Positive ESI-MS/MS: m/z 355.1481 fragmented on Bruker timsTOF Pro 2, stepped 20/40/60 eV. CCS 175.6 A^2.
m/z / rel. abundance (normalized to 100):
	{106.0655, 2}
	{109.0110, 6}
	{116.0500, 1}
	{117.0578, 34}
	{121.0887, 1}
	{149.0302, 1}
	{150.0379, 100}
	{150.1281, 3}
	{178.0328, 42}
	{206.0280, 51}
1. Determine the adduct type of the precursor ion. [M+H]+
2. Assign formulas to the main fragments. 206.0280 C10H8NO2S+, 178.0328 C9H8NOS+, 150.0379 C8H8NS+, 117.0578 C8H7N+, 109.0110 C6H5S+
3. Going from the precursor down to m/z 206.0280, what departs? C10H15N
4. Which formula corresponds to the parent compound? C20H22N2O2S
5. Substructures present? amide, lactam, thioether, benzene ring
6. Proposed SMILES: CCN(C(=O)CN1C(=O)CSc2ccccc21)c1cc(C)ccc1C
